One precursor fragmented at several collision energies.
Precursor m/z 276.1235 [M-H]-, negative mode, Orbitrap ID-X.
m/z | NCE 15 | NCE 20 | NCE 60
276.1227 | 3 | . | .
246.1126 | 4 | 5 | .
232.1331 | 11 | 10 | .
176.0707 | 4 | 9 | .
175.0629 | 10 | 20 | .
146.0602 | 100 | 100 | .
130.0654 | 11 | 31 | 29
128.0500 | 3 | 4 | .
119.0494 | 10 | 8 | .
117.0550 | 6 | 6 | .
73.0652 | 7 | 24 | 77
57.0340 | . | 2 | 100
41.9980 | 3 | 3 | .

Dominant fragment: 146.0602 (C9H8NO-) at low energy, 57.0340 (C3H5O-) at high energy.
- Fragment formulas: 232.1331 C14H18NO2-; 175.0629 C10H9NO2-; 146.0602 C9H8NO-; 130.0654 C9H8N-; 119.0494 C8H7O-; 73.0652 C4H9O-; 57.0340 C3H5O-
- Neutral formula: C15H19NO4
- Please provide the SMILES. CC(C)(C)OC(=O)N1CCc2ccccc2C1C(=O)O
